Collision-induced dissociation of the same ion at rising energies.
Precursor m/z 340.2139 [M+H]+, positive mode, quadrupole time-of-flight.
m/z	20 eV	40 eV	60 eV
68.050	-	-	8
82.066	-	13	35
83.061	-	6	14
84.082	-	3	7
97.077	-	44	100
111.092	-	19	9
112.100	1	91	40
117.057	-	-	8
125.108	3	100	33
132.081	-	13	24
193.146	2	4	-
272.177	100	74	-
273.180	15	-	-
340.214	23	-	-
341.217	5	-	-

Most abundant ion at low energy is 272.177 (C16H22N3O+); at high energy it is 97.077 (C5H9N2+).
1. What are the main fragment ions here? 272.177 C16H22N3O+, 132.081 C9H10N+, 125.108 C7H13N2+, 112.100 C6H12N2+, 111.092 C6H11N2+, 97.077 C5H9N2+, 83.061 C4H7N2+, 82.066 C5H8N+
2. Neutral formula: C19H25N5O
3. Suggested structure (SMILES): O=C(CN1CCN(CCn2ccnc2)CC1)N1CCc2ccccc21
